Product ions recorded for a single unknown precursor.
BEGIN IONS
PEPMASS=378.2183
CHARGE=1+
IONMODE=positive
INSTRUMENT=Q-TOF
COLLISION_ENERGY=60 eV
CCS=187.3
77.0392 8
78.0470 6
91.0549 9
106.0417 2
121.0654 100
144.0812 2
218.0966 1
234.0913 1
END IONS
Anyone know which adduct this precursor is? [M+H]+
Identify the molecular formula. C23H27N3O2
Name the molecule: 2-(1H-indol-3-yl)-1-{4-[(4-methoxyphenyl)methyl]-1,4-diazepan-1-yl}ethan-1-one
Q: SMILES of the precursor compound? COc1ccc(CN2CCCN(C(=O)Cc3c[nH]c4ccccc34)CC2)cc1
